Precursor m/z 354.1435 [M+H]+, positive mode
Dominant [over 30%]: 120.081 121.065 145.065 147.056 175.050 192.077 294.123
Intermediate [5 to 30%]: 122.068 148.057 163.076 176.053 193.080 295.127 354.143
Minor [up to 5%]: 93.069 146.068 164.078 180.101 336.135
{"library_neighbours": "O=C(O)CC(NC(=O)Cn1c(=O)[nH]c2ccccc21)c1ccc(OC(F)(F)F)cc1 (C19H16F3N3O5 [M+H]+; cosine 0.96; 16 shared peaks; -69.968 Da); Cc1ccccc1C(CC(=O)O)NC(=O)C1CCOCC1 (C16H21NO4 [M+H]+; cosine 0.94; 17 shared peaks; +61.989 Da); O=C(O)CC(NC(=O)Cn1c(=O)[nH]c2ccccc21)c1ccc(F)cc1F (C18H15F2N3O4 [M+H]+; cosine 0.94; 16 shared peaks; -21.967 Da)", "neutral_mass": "353.1376", "formula": "C19H19N3O4", "fragments": "192.077 C9H10N3O2+; 175.050 C9H7N2O2+; 147.056 C8H7N2O+; 121.065 C8H9O+; 120.081 C8H10N+", "rdbe": "12", "groups": "carboxylic acid, amide, benzene ring, imidazole", "name": "3-(2-methylphenyl)-3-[2-(2-oxo-2,3-dihydro-1H-1,3-benzodiazol-1-yl)acetamido]propanoic acid", "smiles": "Cc1ccccc1C(CC(=O)O)NC(=O)Cn1c(=O)[nH]c2ccccc21", "instrument": "Bruker timsTOF Pro 2", "collision_energy": "20 eV", "ccs": "185.3"}
